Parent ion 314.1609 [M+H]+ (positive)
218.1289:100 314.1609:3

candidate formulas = C16H19N5O2 (-0.8 ppm), C8H21ClFN9O (-1.7 ppm), C13H25F2NO3S (+4.2 ppm); 13 CHNOPSFCl formulas within 5 ppm
formula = C16H19N5O2
groups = amide, piperidine, pyrimidine
smiles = Cc1cnc(C(=O)N2CCC(COc3ncccn3)CC2)cn1
instrument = Orbitrap ID-X
collision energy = 15% (normalized)
